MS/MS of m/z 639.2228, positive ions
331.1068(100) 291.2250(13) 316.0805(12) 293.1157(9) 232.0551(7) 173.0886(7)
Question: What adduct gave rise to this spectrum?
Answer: [2M+Na]+
Question: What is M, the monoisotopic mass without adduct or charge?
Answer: 308.1161
Question: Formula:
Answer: C18H16N2O3
Question: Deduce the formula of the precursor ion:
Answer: C36H32N4NaO6+
Question: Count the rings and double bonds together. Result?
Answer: 12
Question: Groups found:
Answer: amide, methoxy, benzene ring, pyridine
Question: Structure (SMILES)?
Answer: COc1ccc(NC(=O)c2cccc3cccnc23)cc1OC
Question: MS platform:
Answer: Bruker timsTOF Pro 2
Question: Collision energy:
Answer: 60 eV
Question: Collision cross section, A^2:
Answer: 250.1
